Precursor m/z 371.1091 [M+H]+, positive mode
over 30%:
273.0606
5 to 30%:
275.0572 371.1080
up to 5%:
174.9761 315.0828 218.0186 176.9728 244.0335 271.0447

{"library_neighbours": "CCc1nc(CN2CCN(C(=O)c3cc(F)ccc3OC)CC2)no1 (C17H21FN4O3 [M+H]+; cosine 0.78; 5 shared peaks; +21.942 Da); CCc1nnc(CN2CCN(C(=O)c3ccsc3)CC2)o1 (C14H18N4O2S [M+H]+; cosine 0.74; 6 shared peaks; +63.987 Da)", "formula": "C16H17ClF2N4O2", "fragments": "273.0606 C12H12ClF2N2O+; 174.9761 C7H2ClF2O+", "smiles": "CCc1nc(CN2CCN(C(=O)c3cc(F)c(F)cc3Cl)CC2)no1", "instrument": "Bruker timsTOF Pro 2", "collision_energy": "20 eV", "ccs": "187.9"}
